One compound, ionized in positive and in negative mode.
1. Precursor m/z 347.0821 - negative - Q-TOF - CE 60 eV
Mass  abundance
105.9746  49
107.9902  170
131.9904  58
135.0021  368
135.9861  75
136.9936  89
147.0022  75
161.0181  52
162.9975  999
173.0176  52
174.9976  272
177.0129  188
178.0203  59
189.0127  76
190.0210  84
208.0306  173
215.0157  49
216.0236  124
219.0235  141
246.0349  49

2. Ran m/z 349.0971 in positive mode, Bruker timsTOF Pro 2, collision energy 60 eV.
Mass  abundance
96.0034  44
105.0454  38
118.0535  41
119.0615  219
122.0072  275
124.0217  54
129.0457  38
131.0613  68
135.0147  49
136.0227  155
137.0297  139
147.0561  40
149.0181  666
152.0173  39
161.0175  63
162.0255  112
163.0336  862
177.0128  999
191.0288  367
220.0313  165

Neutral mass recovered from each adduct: 348.0894 from 347.0821 as [M-H]-; 348.0898 from 349.0971 as [M+H]+.
1. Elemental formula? C15H16N4O4S
2. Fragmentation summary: from the [M+H]+ precursor, 220.0313 C10H8N2O2S+, 191.0288 C9H7N2OS+, 177.0128 C8H5N2OS+, 163.0336 C8H7N2S+, 149.0181 C7H5N2S+
3. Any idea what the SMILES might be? COCc1nc(OC)c2c(C)c(C(=O)Nc3conc3C)sc2n1
